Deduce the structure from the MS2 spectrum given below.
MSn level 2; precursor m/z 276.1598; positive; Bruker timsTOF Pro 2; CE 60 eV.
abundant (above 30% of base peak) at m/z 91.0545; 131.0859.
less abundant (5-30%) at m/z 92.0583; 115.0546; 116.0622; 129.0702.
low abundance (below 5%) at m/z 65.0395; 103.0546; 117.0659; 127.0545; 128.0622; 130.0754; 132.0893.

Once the [M+H]+ adduct is accounted for, M = 276.1598 - 1.0073 = 275.1525 Da.
9 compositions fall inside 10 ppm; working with C16H21NO3 (+1.4 ppm; RDBE 7).
Working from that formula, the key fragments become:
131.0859 C10H11+, loss of C6H11NO3
129.0702 C10H9+, loss of C6H13NO3
128.0622 C10H8+, loss of C6H14NO3
116.0622 C9H8+, loss of C7H14NO3
115.0546 C9H7+, loss of C7H15NO3
91.0545 C7H7+, loss of C9H15NO3; benzyl/tropylium
Possible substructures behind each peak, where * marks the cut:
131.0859 *C1CCc2ccccc2C1
129.0702 *C1CCc2ccccc2C1
116.0622 *CCc1ccccc1C*
115.0546 *CCc1ccccc1C*
Identified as CC(NC(=O)C1CCc2ccccc2C1)C(C)C(=O)O (molecular formula C16H21NO3).
